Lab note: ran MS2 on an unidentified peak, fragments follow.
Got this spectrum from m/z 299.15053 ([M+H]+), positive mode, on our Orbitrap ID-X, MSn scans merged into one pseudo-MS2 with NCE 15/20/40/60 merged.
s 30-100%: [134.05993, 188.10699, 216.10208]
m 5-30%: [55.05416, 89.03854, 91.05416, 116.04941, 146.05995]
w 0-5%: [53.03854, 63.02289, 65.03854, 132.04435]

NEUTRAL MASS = 298.1430
DIAGNOSTIC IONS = 91.05416 = benzyl/tropylium
FORMULA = C16H18N4O2
GROUPS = amide, lactam, benzene ring, pyrazole
SMILES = CC(C)C(C(=O)Nc1cn[nH]c1)N1Cc2ccccc2C1=O
